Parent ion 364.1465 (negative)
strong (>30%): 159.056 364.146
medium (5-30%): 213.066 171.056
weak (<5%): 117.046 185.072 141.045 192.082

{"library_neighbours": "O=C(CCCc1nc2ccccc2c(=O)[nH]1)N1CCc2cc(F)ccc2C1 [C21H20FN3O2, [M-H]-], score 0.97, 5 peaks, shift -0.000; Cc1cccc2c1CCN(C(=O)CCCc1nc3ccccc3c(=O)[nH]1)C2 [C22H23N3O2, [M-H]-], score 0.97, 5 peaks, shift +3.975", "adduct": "[M-H]-", "formula": "C21H20FN3O2", "smiles": "O=C(CCCc1nc2ccccc2c(=O)[nH]1)N1CCc2ccc(F)cc2C1", "instrument": "Bruker timsTOF Pro 2", "collision_energy": "20/40/60 eV combined", "ccs": "187.2"}
